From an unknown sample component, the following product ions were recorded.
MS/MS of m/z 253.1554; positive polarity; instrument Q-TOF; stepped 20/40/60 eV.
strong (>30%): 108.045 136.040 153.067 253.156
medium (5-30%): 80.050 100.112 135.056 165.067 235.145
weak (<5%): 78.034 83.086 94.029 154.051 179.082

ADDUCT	[M+H]+
NEUTRAL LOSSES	H2O (water) to 235.145
FORMULA	C13H20N2O3
GROUPS	amide; alcohol
SMILES	CC(C)(C)C(CO)NC(=O)c1ncoc1C1CC1
NAME	5-cyclopropyl-N-[(2S)-1-hydroxy-3,3-dimethylbutan-2-yl]-1,3-oxazole-4-carboxamide
